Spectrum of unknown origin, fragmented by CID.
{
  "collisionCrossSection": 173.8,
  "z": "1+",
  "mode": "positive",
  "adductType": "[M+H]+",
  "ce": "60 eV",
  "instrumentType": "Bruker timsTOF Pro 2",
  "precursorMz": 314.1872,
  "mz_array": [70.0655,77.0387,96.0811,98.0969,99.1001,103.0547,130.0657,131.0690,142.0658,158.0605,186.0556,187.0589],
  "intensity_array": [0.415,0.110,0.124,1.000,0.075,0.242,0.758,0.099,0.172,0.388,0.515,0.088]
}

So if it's [M+H]+, the molecule itself is 314.1872 - 1.0073 = 313.1799 Da.
Mass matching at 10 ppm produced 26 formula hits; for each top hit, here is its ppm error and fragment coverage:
C18H23N3O2 +2.9 ppm, 96%
C8H21F2N9O2 +4.1 ppm, 87%
C23H23N -10.0 ppm, 71%
Most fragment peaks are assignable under C18H23N3O2, so it is kept (+2.9 ppm, RDBE 9).
Going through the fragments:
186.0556 C11H8NO2+, loss of C7H16N2
158.0605 C10H8NO+, loss of C8H16N2O
142.0658 C10H8N+, loss of C8H16N2O2
130.0657 C9H8N+, loss of C9H16N2O2
98.0969 C6H12N+, loss of C12H12N2O2
96.0811 C6H10N+, loss of C12H14N2O2
77.0387 C6H5+, loss of C12H19N3O2; phenyl
70.0655 C4H8N+, loss of C14H16N2O2; pyrrolinium (proline/pyrrolidine immonium)
Annotation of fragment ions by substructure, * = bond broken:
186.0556 *C(=O)c1cnc2c(C)cccc2c1O
158.0605 *c1cnc2c(C)cccc2c1O
142.0658 *c1cnc2c(C)cccc2c1*
98.0969 *CC1CCCN1C
The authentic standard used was 4-hydroxy-N,8-dimethyl-N-[(1-methylpyrrolidin-2-yl)methyl]quinoline-3-carboxamide, C18H23N3O2, SMILES Cc1cccc2c(O)c(C(=O)N(C)CC3CCCN3C)cnc12.
